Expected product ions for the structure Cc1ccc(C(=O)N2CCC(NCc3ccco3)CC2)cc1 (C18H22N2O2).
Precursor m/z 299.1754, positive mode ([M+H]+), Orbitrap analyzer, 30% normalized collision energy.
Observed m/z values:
Abundant [above 30% of base peak]: 81.0331 [C5H5O+]
Less abundant [5-30%]: 212.0816; 119.0488 [C8H7O+]
Low abundance [below 5%]: 53.0384 [C4H5+]
